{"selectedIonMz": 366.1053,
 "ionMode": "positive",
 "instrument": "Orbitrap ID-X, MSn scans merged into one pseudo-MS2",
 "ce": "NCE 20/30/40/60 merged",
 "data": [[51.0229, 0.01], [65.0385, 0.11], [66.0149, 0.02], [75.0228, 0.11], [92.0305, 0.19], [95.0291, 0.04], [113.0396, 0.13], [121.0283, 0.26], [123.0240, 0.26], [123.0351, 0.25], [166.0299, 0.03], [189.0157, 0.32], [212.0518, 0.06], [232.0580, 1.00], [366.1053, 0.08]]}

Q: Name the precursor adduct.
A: [M+H]+
Q: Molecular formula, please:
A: C17H14F3N3O3
Q: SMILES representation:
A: c1coc(-c2cnn(CCNC(=O)c3ccccc3OC(F)(F)F)c2)c1
